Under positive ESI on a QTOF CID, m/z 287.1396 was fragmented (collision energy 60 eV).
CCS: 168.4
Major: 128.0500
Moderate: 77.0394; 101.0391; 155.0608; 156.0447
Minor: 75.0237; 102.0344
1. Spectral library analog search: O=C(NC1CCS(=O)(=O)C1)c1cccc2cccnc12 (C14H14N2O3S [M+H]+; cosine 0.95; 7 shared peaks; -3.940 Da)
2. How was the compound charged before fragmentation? [M+H]+
3. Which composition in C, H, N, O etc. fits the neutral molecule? C16H18N2O3
4. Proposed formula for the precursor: C16H19N2O3+
5. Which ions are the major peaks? 156.0447 C10H6NO+, 155.0608 C10H7N2+, 128.0500 C9H6N+, 77.0394 C6H5+
6. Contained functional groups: amide; alcohol; benzene ring; pyridine
7. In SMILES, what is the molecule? O=C(NC1(CO)CCOCC1)c1cccc2cccnc12
